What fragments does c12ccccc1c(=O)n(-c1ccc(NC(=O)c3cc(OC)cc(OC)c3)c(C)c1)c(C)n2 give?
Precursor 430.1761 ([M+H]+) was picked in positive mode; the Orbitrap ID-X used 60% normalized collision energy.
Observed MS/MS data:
{122.036, 370},{124.052, 176},{137.060, 318} (C8H9O2+),{143.060, 213} (C9H7N2+),{151.039, 504} (C8H7O3+),{155.070, 903},{165.055, 1000} (C9H9O3+),{311.140, 239}
